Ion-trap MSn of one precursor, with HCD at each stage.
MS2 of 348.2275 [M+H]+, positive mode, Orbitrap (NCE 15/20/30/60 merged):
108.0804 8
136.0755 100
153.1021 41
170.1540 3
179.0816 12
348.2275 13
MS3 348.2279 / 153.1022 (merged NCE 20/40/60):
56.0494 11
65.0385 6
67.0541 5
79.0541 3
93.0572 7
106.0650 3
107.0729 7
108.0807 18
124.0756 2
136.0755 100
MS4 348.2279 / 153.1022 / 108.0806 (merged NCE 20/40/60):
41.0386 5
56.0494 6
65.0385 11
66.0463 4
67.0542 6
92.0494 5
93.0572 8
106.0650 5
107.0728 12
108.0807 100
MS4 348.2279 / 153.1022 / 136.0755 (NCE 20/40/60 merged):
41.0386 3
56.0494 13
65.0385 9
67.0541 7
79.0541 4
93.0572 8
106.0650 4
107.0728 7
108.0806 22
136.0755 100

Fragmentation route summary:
C19H30N3O3+, minus C11H17NO2 gives C8H13N2O+, minus CH3NO gives C7H10N+
C19H30N3O3+, minus C11H17NO2 gives C8H13N2O+, minus H3N gives C8H10NO+
FORMULA	C19H29N3O3
SMILES	Cc1ccc(CNC(=O)NC2CCC3(CCOCC3)CC2)c(=O)n1C
